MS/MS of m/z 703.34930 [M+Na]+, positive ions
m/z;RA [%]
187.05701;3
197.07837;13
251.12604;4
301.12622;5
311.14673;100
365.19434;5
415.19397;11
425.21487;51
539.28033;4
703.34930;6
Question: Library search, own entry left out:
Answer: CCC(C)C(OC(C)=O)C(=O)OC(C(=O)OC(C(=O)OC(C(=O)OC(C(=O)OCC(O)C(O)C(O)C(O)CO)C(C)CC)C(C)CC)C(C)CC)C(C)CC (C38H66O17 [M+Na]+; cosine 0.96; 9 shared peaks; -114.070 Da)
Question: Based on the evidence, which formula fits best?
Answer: C32H56O15
Question: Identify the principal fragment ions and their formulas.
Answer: 425.21487 C20H34NaO8+; 415.19397 C18H32NaO9+; 311.14673 C14H24NaO6+; 301.12622 C12H22NaO7+; 197.07837 C8H14NaO4+
Question: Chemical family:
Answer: Depsipeptides
Question: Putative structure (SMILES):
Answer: CCC(C)C(OC(C)=O)C(=O)OC(C(=O)OC(C(=O)OC(C(=O)OCC(O)C(O)C(O)C(O)CO)C(C)CC)C(C)CC)C(C)CC
Question: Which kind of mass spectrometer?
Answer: Orbitrap ID-X
Question: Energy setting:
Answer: NCE 45
